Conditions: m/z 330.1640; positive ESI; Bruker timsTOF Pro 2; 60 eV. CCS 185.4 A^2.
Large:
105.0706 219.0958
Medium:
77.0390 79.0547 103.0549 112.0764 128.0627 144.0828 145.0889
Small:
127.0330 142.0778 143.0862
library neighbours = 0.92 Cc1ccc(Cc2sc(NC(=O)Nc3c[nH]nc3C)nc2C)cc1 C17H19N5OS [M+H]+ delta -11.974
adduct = [M+H]+
candidate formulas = C18H23N3OS (+1.6 ppm), C15H21F6N (-3.3 ppm), C13H29FNO3PS (-6.9 ppm), C19H24NO2P (+6.9 ppm); 39 CHNOPSFCl formulas within 10 ppm
formula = C18H23N3OS
fragments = 219.0958 C12H15N2S+; 127.0330 C5H7N2S+; 112.0764 C6H10NO+; 105.0706 C8H9+; 103.0549 C8H7+; 79.0547 C6H7+; 77.0390 C6H5+
diagnostic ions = 77.0390 = phenyl
smiles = Cc1ccc(Cc2sc(NC(=O)C3CCC(N)C3)nc2C)cc1
